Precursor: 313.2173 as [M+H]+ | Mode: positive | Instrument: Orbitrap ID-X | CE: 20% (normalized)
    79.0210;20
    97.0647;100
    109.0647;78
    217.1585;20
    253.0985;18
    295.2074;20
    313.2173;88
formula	C21H28O2
precursor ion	C21H29O2+
fragments	295.2074 C21H27O+; 217.1585 C15H21O+; 109.0647 C7H9O+; 97.0647 C6H9O+
neutral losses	H2O (water) to 295.2074
smiles	CC(=O)C1=CCC2C3CCC4=CC(=O)CCC4(C)C3CCC12C
name	16-Dehydroprogesterone
